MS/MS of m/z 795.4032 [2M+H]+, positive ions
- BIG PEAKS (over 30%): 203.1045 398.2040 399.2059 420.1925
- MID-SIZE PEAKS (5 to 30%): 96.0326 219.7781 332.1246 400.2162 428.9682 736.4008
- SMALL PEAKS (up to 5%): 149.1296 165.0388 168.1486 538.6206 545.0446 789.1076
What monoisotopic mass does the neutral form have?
397.1977
Give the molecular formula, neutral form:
C20H26F3N3O2
What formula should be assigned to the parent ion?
C40H53F6N6O4+
Which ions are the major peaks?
203.1045 C11H14F3+
Which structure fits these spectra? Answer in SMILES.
Cc1noc(C2CCCCN2C(=O)C23CC4CC(C2)CC(C(F)(F)F)(C4)C3)n1
Instrument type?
Bruker timsTOF Pro 2
CE:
stepped 20/40/60 eV
CCS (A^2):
252.1
